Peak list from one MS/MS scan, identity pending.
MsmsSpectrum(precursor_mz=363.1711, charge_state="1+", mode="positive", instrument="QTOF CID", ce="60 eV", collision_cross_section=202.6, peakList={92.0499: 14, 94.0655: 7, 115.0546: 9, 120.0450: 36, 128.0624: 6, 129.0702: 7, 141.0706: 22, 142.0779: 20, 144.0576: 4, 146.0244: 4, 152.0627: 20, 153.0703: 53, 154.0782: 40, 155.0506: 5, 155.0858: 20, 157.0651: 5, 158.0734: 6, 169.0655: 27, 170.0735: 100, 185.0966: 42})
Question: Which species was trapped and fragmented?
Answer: [M+H]+
Question: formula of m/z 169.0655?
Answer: C12H9O+
Question: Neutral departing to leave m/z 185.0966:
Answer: C9H10N2O2
Question: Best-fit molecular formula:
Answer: C22H22N2O3
Question: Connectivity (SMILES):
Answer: CNC(=O)c1ccc(NC(=O)C(C)c2ccc3cc(OC)ccc3c2)cc1
